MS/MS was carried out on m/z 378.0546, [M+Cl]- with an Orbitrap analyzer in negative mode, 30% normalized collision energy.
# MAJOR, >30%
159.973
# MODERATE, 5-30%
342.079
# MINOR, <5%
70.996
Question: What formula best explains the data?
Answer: C15H19Cl2N3O2
Question: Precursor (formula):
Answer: C15H19Cl3N3O2-
Question: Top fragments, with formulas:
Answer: 342.079 C15H18Cl2N3O2-, 159.973 C6H4Cl2N-
Question: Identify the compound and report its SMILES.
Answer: O=C(Nc1ccc(Cl)c(Cl)c1)NC1CN(C2CCOCC2)C1
